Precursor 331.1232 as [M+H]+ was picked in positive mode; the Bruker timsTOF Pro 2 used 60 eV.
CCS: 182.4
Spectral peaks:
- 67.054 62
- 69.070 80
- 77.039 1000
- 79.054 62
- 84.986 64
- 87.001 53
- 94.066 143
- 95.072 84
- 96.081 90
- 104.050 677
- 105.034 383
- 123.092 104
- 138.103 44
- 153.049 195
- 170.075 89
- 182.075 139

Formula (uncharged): C16H18N4O2S. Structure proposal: O=C(CSc1nnc(C2CCCC2)[nH]1)NC(=O)c1ccccc1.
